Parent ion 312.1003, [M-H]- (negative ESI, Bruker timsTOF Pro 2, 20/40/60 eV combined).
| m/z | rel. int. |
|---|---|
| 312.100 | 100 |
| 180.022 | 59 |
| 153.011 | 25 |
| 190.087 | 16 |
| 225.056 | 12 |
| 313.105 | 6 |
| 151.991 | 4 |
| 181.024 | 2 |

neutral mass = 313.1081
candidate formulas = C15H20ClNO4 (-1.6 ppm), C14H12FN7O (-3.7 ppm), C16H16ClN5 (-5.9 ppm), C21H15NO2 (-8.6 ppm), C12H17FN5O2P (-9.0 ppm); 45 CHNOPSFCl formulas within 10 ppm
formula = C15H20ClNO4
fragments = 190.087 C11H12NO2-, 180.022 C9H7ClNO-, 153.011 C8H6ClO-, 151.991 C7H3ClNO-
rdbe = 6
smiles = CC(C)Oc1ccc(CN2CCOCC2C(=O)O)cc1Cl
